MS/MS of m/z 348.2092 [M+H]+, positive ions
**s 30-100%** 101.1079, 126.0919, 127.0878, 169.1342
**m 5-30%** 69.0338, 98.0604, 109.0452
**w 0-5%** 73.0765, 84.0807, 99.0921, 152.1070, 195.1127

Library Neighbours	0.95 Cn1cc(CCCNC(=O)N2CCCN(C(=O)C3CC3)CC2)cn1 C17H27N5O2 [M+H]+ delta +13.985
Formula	C19H26FN3O2
Fragments	169.1342 C9H17N2O+; 127.0878 C6H11N2O+; 126.0919 C7H12NO+; 101.1079 C5H13N2+; 69.0338 C4H5O+
Smiles	CC(Cc1ccccc1F)NC(=O)N1CCCN(C(=O)C2CC2)CC1
Instrument	Bruker timsTOF Pro 2
Collision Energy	40 eV
Ccs	174.0
